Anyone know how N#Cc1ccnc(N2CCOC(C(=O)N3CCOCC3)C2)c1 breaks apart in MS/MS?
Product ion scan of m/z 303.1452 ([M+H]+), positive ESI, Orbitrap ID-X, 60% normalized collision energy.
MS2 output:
Product m/z: 68.0491; 121.0393; 132.0552; 144.0553; 146.0709; 160.0866; 170.0710; 188.0816
intensity: 12; 12; 100; 25; 28; 74; 28; 81
